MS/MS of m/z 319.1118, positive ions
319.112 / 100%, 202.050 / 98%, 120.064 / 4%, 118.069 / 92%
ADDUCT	[M+H]+
NEUTRAL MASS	318.1038
CANDIDATE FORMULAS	C9H18N8OS2 (+0.1 ppm), C12H21ClF2O5 (-0.1 ppm), C16H18N2O3S (+2.2 ppm); 66 CHNOPSFCl formulas within 10 ppm
FORMULA	C16H18N2O3S
SMILES	COc1ccc2c(O)c(C(=O)N3CCCSCC3)cnc2c1
INSTRUMENT	Bruker timsTOF Pro 2
COLLISION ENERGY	20 eV
CCS	172.8
